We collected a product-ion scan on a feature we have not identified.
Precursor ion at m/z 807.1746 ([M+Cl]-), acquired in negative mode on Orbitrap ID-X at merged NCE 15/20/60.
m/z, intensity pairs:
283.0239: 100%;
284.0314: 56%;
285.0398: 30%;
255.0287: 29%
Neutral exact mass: 772.2062. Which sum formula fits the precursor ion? C33H40ClO21-. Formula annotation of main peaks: 285.0398 C15H9O6-; 283.0239 C15H7O6-. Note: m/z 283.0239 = C15H7O6-. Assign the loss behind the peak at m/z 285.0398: C18H31ClO15. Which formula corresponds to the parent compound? C33H40O21. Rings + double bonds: 14. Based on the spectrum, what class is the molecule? Phenylpropanoids and polyketides / Flavonoids. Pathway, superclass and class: Shikimates and Phenylpropanoids > Flavonoids. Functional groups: phenol; alcohol; glycoside; benzene ring. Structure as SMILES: C1(O)C(Oc2cc(O)c3c(=O)c(OC4OC(CO)C(O)C(O)C4OC4OC(CO)C(O)C(O)C4O)c(-c4ccc(O)cc4)oc3c2)OC(CO)C(O)C1O. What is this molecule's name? Kaempferol 3-sophoroside-7-glucoside. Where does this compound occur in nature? Equisetum ramosissimum, Crocus sativus, Brassica napus, Equisetum hyemale and others.
